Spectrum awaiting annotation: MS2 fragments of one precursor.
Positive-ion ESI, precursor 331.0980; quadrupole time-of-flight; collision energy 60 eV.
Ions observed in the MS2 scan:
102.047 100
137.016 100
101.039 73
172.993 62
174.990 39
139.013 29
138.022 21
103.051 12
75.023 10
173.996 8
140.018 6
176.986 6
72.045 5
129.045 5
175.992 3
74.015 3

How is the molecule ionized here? [M+H]+. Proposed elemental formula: C15H20Cl2N2O2. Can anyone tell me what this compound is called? 2-(2,6-dichlorophenyl)-N-{2-[(propan-2-yl)carbamoyl]ethyl}propanamide. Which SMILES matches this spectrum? CC(C)NC(=O)CCNC(=O)C(C)c1c(Cl)cccc1Cl.
